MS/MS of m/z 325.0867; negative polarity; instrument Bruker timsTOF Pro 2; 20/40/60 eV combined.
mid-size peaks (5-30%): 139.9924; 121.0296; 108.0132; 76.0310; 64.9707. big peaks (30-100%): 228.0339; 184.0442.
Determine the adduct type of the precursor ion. [M-H]-. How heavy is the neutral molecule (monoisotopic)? 326.0936. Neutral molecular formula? C14H18N2O5S. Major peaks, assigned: 228.0339 C9H10NO4S-; 184.0442 C8H10NO2S-; 139.9924 C6H4O2S-; 121.0296 C7H5O2-; 108.0132 C2H6NO2S-; 76.0310 C6H4-; 64.9707 HO2S-. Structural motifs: ester; amide; sulfonamide; benzene ring. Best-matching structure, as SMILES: O=S(=O)(c1ccc(C(=O)OCC(=O)NCC=C)cc1)N(C)C.
